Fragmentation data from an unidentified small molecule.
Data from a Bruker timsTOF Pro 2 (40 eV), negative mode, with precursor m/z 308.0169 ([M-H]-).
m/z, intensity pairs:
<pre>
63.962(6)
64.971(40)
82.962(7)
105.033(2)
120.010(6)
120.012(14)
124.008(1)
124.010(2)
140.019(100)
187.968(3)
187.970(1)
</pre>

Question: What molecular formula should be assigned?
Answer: C11H13ClFNO4S
Question: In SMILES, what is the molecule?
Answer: Cc1c(Cl)cc(S(=O)(=O)N(C)CCF)cc1C(=O)O
